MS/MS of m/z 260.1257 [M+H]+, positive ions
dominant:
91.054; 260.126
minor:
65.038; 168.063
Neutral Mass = 259.1184
Formula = C13H16F3NO
Fragments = 91.054 C7H7+
Groups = alcohol, tertiary amine, benzene ring, pyrrolidine, trifluoromethyl
Smiles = C1C(C(F)(F)F)C(CO)CN1Cc1ccccc1
Instrument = Orbitrap ID-X
Collision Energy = stepped or merged NCE 20/30/60
